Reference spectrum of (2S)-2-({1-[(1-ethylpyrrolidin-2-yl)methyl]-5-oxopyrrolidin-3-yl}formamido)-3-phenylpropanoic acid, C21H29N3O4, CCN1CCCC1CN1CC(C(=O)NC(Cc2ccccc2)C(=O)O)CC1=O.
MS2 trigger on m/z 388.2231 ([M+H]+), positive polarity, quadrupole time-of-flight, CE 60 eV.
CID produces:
112.112 100 C7H14N+
84.081 41 C5H10N+
98.097 35 C6H12N+
120.081 13 C8H10N+
214.087 9 C13H12NO2+
195.150 7 C11H19N2O+
96.081 5 C6H10N+
103.055 4 C8H7+
110.097 4 C7H12N+
241.154 3 C12H21N2O3+
91.054 3 C7H7+
186.091 2 C12H12NO+
